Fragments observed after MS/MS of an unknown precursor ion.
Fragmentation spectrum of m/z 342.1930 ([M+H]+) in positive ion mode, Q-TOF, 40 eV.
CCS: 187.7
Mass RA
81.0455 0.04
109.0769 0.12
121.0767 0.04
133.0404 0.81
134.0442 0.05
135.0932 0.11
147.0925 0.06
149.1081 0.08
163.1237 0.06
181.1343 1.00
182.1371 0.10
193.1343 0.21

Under [M+H]+, neutral M equals 342.1930 - 1.0073 = 341.1857 Da.
Accurate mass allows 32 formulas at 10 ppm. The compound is C18H23N5O2 (+1.6 ppm, 10 rings plus double bonds).
Interpreting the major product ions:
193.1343 C11H17N2O+, loss of C7H7N3O
181.1343 C10H17N2O+, loss of C8H7N3O
135.0932 C8H11N2+, loss of C10H13N3O2
133.0404 C7H5N2O+, loss of C11H19N3O
109.0769 C6H9N2+, loss of C12H15N3O2
Substructures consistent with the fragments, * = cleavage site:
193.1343 *CC1CCCOC1c1ccnn1CC
181.1343 *C1CCCOC1c1ccnn1CC
133.0404 *C(=O)c1cc(C#N)[nH]c1C
109.0769 *C(*)c1ccnn1CC
We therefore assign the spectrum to CCn1nccc1C1OCCCC1CNC(=O)c1cc(C#N)[nH]c1C, a compound of formula C18H23N5O2.
